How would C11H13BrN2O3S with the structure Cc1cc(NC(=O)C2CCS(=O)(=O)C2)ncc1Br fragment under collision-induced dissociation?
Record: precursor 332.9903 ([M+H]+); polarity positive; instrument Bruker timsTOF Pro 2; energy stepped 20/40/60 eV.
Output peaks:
#	Ion m/z	I
1	332.991	999
2	314.979	33
3	264.999	20
4	252.999	54
5	210.987	24
6	187.972	43
7	186.987	526
8	169.961	182
9	147.012	47
10	142.950	32
11	129.001	59
12	108.069	22
13	91.042	23
14	90.035	29
15	85.012	37
